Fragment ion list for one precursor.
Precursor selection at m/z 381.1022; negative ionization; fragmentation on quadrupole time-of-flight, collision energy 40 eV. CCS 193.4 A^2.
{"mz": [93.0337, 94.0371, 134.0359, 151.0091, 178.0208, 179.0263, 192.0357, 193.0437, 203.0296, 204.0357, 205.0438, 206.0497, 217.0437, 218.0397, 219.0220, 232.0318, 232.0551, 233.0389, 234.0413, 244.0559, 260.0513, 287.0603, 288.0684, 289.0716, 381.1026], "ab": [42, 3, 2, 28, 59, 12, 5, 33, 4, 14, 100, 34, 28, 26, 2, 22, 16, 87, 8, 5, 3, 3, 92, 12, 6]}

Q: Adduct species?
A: [M-H]-
Q: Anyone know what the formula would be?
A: C19H18N4O3S
Q: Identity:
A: 5,6-dimethyl-2-{2-[3-(phenoxymethyl)-1,2,4-oxadiazol-5-yl]ethyl}-1H,4H-thieno[2,3-d]pyrimidin-4-one
Q: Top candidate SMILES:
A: Cc1sc2[nH]c(CCc3nc(COc4ccccc4)no3)nc(=O)c2c1C
